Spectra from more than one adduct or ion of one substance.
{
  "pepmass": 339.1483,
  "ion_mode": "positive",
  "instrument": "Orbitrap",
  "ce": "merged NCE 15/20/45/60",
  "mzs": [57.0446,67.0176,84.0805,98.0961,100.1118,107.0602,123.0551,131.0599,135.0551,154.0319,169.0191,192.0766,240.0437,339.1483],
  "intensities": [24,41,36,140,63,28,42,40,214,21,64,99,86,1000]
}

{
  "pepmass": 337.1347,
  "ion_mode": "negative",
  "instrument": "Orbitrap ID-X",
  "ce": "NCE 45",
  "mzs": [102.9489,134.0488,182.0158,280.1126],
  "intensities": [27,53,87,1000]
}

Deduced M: 338.1410 from 339.1483 as [M+H]+, 338.1420 from 337.1347 as [M-H]-.
Anyone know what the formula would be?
C15H22N4O3S
Major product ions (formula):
from the [M+H]+ precursor, 240.0437 C9H10N3O3S+; 169.0191 C7H7NO2S+; 100.1118 C6H14N+; 98.0961 C6H12N+; 84.0805 C5H10N+
Record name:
1-{[2,5-dimethyl-4-(5-methyl-1,3,4-oxadiazol-2-yl)-1H-pyrrol-3-yl]sulfonyl}-3-methylpiperidine
Give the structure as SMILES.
Cc1nnc(-c2c(C)[nH]c(C)c2S(=O)(=O)N2CCCC(C)C2)o1
